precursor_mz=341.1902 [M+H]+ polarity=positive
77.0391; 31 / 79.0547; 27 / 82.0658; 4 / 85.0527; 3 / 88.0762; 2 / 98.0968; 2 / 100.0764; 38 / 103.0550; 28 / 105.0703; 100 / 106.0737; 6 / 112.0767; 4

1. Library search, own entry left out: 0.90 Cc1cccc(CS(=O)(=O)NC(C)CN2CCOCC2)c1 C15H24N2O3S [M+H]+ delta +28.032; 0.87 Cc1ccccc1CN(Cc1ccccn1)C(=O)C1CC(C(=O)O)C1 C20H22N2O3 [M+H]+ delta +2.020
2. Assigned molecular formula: C17H28N2O3S
3. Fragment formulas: 112.0767 C6H10NO+; 105.0703 C8H9+; 103.0550 C8H7+; 100.0764 C5H10NO+; 82.0658 C5H8N+; 79.0547 C6H7+; 77.0391 C6H5+
4. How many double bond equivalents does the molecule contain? 5
5. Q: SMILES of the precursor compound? Cc1ccc(S(=O)(=O)NCC2CN(CC(C)C)CCO2)cc1C
6. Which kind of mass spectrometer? Bruker timsTOF Pro 2
7. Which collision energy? 60 eV
8. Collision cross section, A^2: 187.9
